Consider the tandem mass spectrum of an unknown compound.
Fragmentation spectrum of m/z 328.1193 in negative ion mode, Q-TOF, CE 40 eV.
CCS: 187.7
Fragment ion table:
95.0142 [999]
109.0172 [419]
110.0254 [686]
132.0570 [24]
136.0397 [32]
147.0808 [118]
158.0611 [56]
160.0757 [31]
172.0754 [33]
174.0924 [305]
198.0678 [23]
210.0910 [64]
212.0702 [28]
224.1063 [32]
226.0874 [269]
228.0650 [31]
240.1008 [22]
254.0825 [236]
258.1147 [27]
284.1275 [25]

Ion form [M-H]-; neutral M computed as 328.1193 + 1.0073 = 329.1266.
Candidates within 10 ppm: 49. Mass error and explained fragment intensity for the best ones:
C18H19NO5 +0.8 ppm, 100%
C13H20ClN5O3 +3.4 ppm, 100%
C12H20N5O4P +3.9 ppm, 100%
C11H16FN7O4 +5.5 ppm, 100%
C16H16FN5O2 -6.8 ppm, 100%
Fragment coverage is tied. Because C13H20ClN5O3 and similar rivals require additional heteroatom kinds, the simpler C18H19NO5 is chosen (+0.8 ppm; RDBE 10).
What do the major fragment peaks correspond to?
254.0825 C15H12NO3-, loss of C3H6O2
226.0874 C14H12NO2-, loss of C4H6O3
210.0910 C14H12NO-, loss of C4H6O4
174.0924 C11H12NO-, loss of C7H6O4
158.0611 C10H8NO-, loss of C8H10O4
147.0808 C10H11O-, loss of C8H7NO4
110.0254 C5H4NO2-, loss of C13H14O3
109.0172 C5H3NO2-, loss of C13H15O3
95.0142 C5H3O2-, loss of C13H15NO3
Answer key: 5-(6-methoxy-1,3-dimethyl-1,2,3,4-tetrahydroisoquinoline-2-carbonyl)furan-2-carboxylic acid (C18H19NO5); SMILES COc1ccc2c(c1)CC(C)N(C(=O)c1ccc(C(=O)O)o1)C2C
